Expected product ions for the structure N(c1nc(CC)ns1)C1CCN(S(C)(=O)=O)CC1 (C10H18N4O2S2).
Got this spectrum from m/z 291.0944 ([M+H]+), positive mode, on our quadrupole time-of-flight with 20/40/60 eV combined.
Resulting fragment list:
strong (>30%): 291.095 84.082
medium (5-30%): 162.059 130.044 108.012
weak (<5%): 82.066 88.022 83.074 142.044 75.002
